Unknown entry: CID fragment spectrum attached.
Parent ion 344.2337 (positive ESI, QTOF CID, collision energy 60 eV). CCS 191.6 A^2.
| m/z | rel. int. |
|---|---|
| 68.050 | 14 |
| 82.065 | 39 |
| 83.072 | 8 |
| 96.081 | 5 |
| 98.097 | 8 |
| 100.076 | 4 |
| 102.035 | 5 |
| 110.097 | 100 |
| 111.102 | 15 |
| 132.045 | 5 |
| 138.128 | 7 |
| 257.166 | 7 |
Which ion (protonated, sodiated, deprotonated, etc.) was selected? [M+H]+. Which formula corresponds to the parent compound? C20H29N3O2. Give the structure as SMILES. N#Cc1ccc(OCCCN2CCC(CN3CCOCC3)CC2)cc1. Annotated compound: 4-(3-{4-[(morpholin-4-yl)methyl]piperidin-1-yl}propoxy)benzonitrile.
